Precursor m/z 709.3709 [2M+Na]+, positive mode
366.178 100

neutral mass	343.1896
formula	C19H25N3O3
rdbe	9
instrument	Bruker timsTOF Pro 2
collision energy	40 eV
ccs	262.1
